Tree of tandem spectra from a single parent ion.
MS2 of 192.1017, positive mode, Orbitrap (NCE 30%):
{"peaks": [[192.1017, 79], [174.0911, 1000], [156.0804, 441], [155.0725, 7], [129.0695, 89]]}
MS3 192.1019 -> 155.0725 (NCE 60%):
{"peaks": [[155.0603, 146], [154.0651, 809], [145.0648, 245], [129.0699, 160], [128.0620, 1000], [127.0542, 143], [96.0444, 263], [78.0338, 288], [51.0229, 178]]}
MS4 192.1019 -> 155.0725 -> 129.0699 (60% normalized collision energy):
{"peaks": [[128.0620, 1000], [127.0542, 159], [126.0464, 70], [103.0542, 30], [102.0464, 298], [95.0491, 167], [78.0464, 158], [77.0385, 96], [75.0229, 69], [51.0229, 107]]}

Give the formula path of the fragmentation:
C11H14NO2+ -(H5O2)-> C11H9N+ -(CN)-> C10H9+
By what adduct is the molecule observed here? [M+H]+. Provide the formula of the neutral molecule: C11H13NO2. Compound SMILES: O=C(O)c1ccccc1N1CCCC1.
